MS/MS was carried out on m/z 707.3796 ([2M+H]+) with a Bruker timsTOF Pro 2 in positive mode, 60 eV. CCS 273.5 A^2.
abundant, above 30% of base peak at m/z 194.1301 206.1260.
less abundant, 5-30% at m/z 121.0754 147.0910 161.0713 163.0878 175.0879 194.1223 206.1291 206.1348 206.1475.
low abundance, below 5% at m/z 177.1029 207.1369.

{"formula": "C19H23N5O2", "smiles": "Cc1ccc2oc(NCC3CCC(=O)N(C)C3c3cnn(C)c3)nc2c1"}
